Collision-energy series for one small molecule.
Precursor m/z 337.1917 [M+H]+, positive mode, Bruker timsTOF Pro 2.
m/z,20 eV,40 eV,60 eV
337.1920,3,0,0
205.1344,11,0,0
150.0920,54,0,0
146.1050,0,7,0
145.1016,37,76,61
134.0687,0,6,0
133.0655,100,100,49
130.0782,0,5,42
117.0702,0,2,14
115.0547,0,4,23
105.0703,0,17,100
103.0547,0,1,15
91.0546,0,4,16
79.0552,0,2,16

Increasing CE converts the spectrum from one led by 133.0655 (C9H9O+) to one led by 105.0703 (C8H9+).
- Peak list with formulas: 205.1344 C12H17N2O+; 150.0920 C9H12NO+; 145.1016 C11H13+; 133.0655 C9H9O+; 130.0782 C10H10+; 117.0702 C9H9+; 115.0547 C9H7+; 105.0703 C8H9+
- So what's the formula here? C21H24N2O2
- Predicted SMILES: Cc1ccc2c(c1)C(NC(=O)NC1c3ccccc3CC1O)CCC2
